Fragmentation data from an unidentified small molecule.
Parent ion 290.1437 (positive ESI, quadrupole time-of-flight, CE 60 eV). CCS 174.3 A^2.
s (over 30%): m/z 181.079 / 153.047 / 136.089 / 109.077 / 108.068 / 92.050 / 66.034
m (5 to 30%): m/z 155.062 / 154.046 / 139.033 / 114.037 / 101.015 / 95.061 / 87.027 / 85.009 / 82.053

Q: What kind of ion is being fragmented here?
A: [M+H]+
Q: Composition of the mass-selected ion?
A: C14H20N5S+
Q: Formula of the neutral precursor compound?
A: C14H19N5S
Q: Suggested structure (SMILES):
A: Cc1cc(N2CCN(c3nc(C)c(C)s3)CC2)ncn1
